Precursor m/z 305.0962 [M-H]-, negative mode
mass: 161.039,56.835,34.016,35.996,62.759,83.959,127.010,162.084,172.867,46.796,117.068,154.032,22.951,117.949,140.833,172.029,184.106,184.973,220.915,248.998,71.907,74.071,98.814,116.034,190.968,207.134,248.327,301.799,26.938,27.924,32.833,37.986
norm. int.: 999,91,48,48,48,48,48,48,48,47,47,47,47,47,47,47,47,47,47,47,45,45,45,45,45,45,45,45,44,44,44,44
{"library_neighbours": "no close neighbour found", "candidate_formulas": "C15H18N2O3S (-1.1 ppm), C23H14O (-3.2 ppm), C14H23ClO3S (-7.1 ppm), C7H14F4N6O3 (-9.4 ppm); 52 CHNOPSFCl formulas within 10 ppm", "formula": "C15H18N2O3S", "groups": "carboxylic acid; thioether; benzene ring; pyrimidine", "smiles": "CC(C)CCn1c(SCC(=O)O)nc2ccccc2c1=O", "instrument": "Bruker timsTOF Pro 2", "collision_energy": "60 eV", "ccs": "255.8"}
